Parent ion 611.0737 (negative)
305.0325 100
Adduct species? [2M-H]-
Empirical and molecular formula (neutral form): C10H9F3N4O2S
Fragmentation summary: 305.0325 C10H8F3N4O2S-
Note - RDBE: 7
Instrument: Bruker timsTOF Pro 2
Energy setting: 20 eV
Collision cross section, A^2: 211.8
